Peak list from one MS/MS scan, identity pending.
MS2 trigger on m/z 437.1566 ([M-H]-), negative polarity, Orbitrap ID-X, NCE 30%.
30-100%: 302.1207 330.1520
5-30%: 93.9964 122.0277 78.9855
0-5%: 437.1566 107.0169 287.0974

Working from [M-H]-: M = 437.1566 + 1.0073 = 438.1639 Da.
Formula: C21H30N2O4S2, -1.9 ppm, RDBE 8 (one of 113 candidates at 5 ppm).
Explaining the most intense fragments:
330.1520 C19H24NO2S-, loss of C2H5NO2S
302.1207 C17H20NO2S-, loss of C4H9NO2S
122.0277 C3H8NO2S-, loss of C18H21NO2S
93.9964 CH4NO2S-, loss of C20H25NO2S
78.9855 CH3O2S-, loss of C20H26N2O2S
Bond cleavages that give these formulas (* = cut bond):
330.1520 *Cc1ccc(-c2ccc(C(C)CNS(=O)(=O)C(C)C)cc2)cc1
302.1207 *C(C)c1ccc(-c2ccc(CCNS(C)(=O)=O)cc2)cc1
93.9964 *NS(C)(=O)=O
78.9855 *S(C)(=O)=O
Conclusion: Mibampator, C21H30N2O4S2, CC(CNS(=O)(=O)C(C)C)c1ccc(-c2ccc(CCNS(C)(=O)=O)cc2)cc1.
Heads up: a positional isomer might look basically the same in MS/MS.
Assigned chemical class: Benzenoids > Benzene and substituted derivatives > Biphenyls and derivatives
